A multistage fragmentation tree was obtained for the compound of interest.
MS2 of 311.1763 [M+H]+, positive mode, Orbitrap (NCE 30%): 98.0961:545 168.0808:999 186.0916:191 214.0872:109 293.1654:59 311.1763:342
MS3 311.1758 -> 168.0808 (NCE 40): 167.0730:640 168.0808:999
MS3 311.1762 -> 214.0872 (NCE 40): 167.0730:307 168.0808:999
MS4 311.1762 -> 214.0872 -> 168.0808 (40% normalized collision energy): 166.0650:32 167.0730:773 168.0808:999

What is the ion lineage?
C19H23N2O2+ -(C7H13NO2)-> C12H10N+
Question: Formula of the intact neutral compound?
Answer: C19H22N2O2
Question: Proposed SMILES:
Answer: C1C(O)CCC(C)N1C(=O)c1nc2ccccc2cc1C1CC1
